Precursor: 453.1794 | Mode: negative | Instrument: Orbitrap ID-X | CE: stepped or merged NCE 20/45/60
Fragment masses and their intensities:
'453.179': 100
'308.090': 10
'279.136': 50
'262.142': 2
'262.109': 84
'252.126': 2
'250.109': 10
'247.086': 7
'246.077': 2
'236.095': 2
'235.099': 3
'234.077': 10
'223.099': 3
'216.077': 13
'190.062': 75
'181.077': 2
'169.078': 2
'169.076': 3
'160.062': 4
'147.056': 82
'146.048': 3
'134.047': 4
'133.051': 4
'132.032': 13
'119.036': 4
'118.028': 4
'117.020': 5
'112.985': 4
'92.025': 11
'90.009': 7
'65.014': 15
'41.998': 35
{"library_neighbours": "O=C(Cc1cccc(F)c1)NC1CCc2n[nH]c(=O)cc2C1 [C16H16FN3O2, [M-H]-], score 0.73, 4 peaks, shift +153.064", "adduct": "[M-H]-", "formula": "C24H22N8O2", "precursor_ion": "C24H21N8O2-", "fragments": "279.136 C15H15N6-, 262.109 C15H12N5-, 190.062 C9H8N3O2-, 147.056 C8H7N2O-, 41.998 CNO-", "groups": "amide, aniline nitrogen, benzene ring, imidazole, pyrazole, pyrimidine", "smiles": "c1ccc2c(c1)C(CCNC(=O)c1ccc3[nH]c(=O)n(C)c3c1)CN2c1ncnc2[nH]ncc12"}
